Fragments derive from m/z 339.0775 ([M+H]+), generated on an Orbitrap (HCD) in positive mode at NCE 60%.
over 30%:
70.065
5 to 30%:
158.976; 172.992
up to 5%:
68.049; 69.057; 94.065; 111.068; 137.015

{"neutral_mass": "338.0701", "formula": "C15H16Cl2N4O", "groups": "amide, benzene ring, pyrrolidine, aryl chloride", "smiles": "O=C(CCc1ccc(Cl)c(Cl)c1)N1CCC(n2ccnn2)C1"}
